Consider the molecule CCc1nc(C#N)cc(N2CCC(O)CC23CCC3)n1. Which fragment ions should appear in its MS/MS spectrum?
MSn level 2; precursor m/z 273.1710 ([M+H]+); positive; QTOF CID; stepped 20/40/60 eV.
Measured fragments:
77.038 ... 0.02 <C6H5+>; 79.029 ... 0.15; 79.054 ... 0.03 <C6H7+>; 91.055 ... 0.02 <C7H7+>; 105.045 ... 0.02 <C6H5N2+>; 106.040 ... 0.21 <C5H4N3+>; 149.083 ... 0.06 <C7H9N4+>; 160.087 ... 0.06 <C9H10N3+>; 161.083 ... 0.71 <C8H9N4+>; 172.087 ... 0.03 <C10H10N3+>;
175.099 ... 0.02 <C9H11N4+>; 205.109 ... 0.17 <C10H13N4O+>; 227.129 ... 0.07 <C13H15N4+>; 245.140 ... 0.06 <C13H17N4O+>; 255.160 ... 0.02 <C15H19N4+>; 273.172 ... 1.00 <C15H21N4O+>
Ion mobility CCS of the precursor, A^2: 168.6
